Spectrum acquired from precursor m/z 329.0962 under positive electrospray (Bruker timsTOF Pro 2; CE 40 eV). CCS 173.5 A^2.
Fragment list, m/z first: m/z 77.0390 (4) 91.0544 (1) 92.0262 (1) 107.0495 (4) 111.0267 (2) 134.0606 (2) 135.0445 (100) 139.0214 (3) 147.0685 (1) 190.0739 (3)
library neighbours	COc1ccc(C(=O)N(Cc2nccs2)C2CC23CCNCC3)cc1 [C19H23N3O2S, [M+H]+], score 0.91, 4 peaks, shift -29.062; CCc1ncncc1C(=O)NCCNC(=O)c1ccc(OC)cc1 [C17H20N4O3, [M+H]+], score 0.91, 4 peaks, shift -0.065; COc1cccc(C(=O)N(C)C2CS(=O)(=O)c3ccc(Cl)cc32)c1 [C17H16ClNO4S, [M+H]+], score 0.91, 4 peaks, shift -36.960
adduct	[M+H]+
formula	C17H16N2O3S
fragments	190.0739 C10H10N2O2+; 139.0214 C7H7OS+; 107.0495 C7H7O+; 77.0390 C6H5+
diagnostic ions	77.0390 = phenyl
rdbe	11
groups	methoxy, benzene ring
smiles	n1oc(-c2ccc(OC)cc2)nc1CS(=O)c1cccc(C)c1
name	5-(4-methoxyphenyl)-3-[(3-methylbenzenesulfinyl)methyl]-1,2,4-oxadiazole
